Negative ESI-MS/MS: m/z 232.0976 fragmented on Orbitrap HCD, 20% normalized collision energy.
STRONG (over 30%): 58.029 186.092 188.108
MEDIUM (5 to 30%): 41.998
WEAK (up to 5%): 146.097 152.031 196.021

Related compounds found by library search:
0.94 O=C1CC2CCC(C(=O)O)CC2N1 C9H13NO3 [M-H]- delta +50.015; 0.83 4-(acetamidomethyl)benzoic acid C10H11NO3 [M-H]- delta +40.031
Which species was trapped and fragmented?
[M-H]-
Formula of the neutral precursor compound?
C13H15NO3
Are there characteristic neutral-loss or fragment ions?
41.998 = cyanate
Please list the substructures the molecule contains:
carboxylic acid, amide, benzene ring
Resolved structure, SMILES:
CC(=O)NC1(C(=O)O)CCCc2ccccc21
